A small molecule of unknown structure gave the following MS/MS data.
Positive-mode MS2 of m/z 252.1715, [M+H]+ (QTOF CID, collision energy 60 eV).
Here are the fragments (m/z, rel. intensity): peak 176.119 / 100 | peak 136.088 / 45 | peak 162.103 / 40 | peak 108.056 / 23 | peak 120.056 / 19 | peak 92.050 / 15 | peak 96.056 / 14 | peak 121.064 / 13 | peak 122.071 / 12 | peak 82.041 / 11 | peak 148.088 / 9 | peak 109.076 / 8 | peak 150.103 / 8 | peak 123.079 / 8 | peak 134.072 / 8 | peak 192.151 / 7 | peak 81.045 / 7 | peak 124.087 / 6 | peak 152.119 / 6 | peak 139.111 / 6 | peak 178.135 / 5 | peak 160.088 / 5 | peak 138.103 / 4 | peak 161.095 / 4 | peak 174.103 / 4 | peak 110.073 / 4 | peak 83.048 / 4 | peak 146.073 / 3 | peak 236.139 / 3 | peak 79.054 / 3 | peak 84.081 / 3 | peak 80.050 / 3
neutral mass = 251.1634
precursor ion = C13H22N3O2+
fragments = 176.119 C10H14N3+, 162.103 C9H12N3+, 136.088 C7H10N3+, 122.071 C6H8N3+, 120.056 C6H6N3+, 108.056 C5H6N3+, 96.056 C4H6N3+, 82.041 C3H4N3+
formula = C13H21N3O2
rdbe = 5
groups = ester, methoxy
smiles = COC(=O)C1CCc2nnc(C(C)(C)C)n2CC1
